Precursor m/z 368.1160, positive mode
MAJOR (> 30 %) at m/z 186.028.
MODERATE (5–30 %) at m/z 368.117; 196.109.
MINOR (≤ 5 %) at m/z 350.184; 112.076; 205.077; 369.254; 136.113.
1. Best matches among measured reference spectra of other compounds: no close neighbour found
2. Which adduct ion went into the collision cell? [M+Na]+
3. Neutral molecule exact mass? 345.1259
4. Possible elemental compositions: C16H19N5O2S (+2.4 ppm), C12H24FNO7S (+3.0 ppm), C13H15N9O3 (-8.7 ppm); 67 CHNOPSFCl formulas within 10 ppm
5. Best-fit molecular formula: C16H19N5O2S
6. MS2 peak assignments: 186.028 C7H5N3NaO2+
7. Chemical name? N-(6-carbamoylpyridin-2-yl)-4-[(thiophen-3-yl)methyl]piperazine-1-carboxamide
8. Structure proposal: NC(=O)c1cccc(NC(=O)N2CCN(Cc3ccsc3)CC2)n1
9. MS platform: Bruker timsTOF Pro 2
10. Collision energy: 20/40/60 eV combined
11. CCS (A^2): 267.8
